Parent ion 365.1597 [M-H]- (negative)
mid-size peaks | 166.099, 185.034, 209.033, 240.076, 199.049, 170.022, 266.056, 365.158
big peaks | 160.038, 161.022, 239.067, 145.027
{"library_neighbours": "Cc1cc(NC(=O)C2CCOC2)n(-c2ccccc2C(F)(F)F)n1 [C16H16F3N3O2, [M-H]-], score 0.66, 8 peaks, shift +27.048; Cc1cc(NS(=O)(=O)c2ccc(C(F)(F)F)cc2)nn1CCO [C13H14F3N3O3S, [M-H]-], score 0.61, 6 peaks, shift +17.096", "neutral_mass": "366.1667", "candidate_formulas": "C13H27FN6OS2 (-0.6 ppm), C18H21F3N4O (+0.6 ppm), C10H25F3N6O3S (+2.4 ppm), C15H23ClN8O (-3.7 ppm); 67 CHNOPSFCl formulas within 10 ppm", "formula": "C18H21F3N4O", "smiles": "Cc1cc(NC(=O)C2CCNC(C)C2)n(-c2cccc(C(F)(F)F)c2)n1", "instrument": "Bruker timsTOF Pro 2", "collision_energy": "60 eV", "ccs": "187.1"}
